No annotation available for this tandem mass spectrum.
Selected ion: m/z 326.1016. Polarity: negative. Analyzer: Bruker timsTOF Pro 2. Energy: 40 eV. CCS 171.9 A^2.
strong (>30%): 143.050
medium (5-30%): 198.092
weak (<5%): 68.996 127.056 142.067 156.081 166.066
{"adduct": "[M-H]-", "neutral_mass": "327.1082", "precursor_ion": "C16H15F3NO3-", "fragments": "198.092 C13H12NO-, 143.050 C10H7O-, 127.056 C10H7-, 68.996 CF3-", "formula": "C16H16F3NO3", "rdbe": "8", "groups": "amide, alcohol, benzene ring, trifluoromethyl", "smiles": "CC(O)(CNC(=O)COc1ccc2ccccc2c1)C(F)(F)F", "name": "2-(naphthalen-2-yloxy)-N-(3,3,3-trifluoro-2-hydroxy-2-methylpropyl)acetamide"}
